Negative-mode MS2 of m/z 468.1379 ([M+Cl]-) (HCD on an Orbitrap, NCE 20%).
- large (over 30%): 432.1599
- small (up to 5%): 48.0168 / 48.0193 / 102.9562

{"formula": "C23H29Cl2N3O", "smiles": "Clc1cc(NC(=O)N(Cc2ccccc2)C2CCN(CCCC)CC2)ccc1Cl", "name": "NAcM-OPT"}
